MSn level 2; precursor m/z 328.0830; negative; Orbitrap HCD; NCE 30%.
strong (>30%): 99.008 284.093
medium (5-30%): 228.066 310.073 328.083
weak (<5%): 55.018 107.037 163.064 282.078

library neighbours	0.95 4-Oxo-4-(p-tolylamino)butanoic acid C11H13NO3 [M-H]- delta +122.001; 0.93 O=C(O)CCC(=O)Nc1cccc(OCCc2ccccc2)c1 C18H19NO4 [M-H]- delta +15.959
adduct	[M-H]-
formula	C17H15NO6
precursor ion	C17H14NO6-
smiles	c1cc(Oc2ccc(NC(=O)CCC(=O)O)cc2)cc2c1OCO2
